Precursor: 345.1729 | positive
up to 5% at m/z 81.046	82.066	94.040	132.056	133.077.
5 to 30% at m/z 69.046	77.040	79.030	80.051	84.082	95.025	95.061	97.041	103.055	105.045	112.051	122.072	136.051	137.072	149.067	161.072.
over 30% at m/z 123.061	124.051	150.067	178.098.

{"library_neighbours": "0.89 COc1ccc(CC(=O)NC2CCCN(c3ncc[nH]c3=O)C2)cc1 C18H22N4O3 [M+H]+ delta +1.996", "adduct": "[M+H]+", "formula": "C18H21FN4O2", "fragments": "123.061 C8H8F+, 112.051 C4H6N3O+, 84.082 C5H10N+", "diagnostic_ions": "84.082 = tetrahydropyridinium (piperidine type)", "groups": "amide, benzene ring, piperidine, aryl fluoride", "smiles": "Cc1ccc(F)c(CC(=O)NC2CCCN(c3ncc[nH]c3=O)C2)c1", "name": "2-(2-fluoro-5-methylphenyl)-N-[1-(3-oxo-3,4-dihydropyrazin-2-yl)piperidin-3-yl]acetamide", "instrument": "Bruker timsTOF Pro 2", "collision_energy": "60 eV", "ccs": "177.2"}
